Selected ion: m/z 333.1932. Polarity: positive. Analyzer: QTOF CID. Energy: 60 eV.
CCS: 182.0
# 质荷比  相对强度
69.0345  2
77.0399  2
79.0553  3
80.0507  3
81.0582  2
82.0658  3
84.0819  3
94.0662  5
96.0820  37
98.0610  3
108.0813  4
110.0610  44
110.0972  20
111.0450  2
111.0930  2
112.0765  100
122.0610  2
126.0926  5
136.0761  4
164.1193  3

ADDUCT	[M+H]+
NEUTRAL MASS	332.1848
FRAGMENTS	112.0765 C6H10NO+; 110.0610 C6H8NO+; 96.0820 C6H10N+
FORMULA	C17H24N4O3
GROUPS	alcohol; tertiary amine; piperidine
SMILES	Cc1nc(CN2CCCC(O)(Cc3nc(C4CC4)no3)C2)oc1C
